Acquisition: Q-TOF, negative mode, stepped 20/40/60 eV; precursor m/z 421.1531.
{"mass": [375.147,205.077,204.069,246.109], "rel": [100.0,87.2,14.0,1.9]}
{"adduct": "[M+HCOO]-", "candidate_formulas": "C13H22ClFN8O2 (+2.8 ppm), C21H20N4O3 (+3.6 ppm), C16H26FN2O5P (-3.8 ppm), C15H31ClFO5P (-8.7 ppm); 101 CHNOPSFCl formulas within 10 ppm", "formula": "C21H20N4O3", "neutral_losses": "CH2O2 (formic acid from the adduct) to 375.147", "smiles": "COCC(=O)NC1CN(C(=O)c2cc(-c3ccncc3)nc3ccccc23)C1"}
